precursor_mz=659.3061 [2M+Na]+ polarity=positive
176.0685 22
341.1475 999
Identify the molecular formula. C17H22N2O4
State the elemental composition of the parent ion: C34H44N4NaO8+
Fragment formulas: 341.1475 C17H22N2NaO4+
Putative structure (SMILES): O=C(O)CC(NC(=O)CN1CCCCCC1=O)c1ccccc1
MS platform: Bruker timsTOF Pro 2
Which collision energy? 40 eV
CCS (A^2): 257.3
